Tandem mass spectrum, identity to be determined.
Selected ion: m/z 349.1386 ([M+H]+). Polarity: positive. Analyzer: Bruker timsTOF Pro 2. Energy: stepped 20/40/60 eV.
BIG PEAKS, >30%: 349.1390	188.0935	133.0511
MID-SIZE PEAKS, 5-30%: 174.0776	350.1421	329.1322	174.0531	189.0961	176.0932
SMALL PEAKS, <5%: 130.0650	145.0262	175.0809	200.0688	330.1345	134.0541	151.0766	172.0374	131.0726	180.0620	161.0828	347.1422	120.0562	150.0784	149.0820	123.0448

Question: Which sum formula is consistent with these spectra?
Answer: C16H15F3N6
Question: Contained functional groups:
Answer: aniline nitrogen; benzene ring; pyrazole; pyrimidine; trifluoromethyl
Question: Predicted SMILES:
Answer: Cn1ncc2c(NC3CN(c4ccc(C(F)(F)F)cc4)C3)ncnc21
